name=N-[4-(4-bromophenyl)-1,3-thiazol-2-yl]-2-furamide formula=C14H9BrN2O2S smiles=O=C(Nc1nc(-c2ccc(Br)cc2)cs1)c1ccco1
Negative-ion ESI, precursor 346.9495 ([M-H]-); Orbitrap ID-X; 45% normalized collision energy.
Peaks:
(135.019, 100)  (210.921, 30)  (251.935, 21)  (346.948, 20)  (67.018, 20)  (278.921, 11)  (165.996, 10)  (252.944, 7)  (78.918, 7)
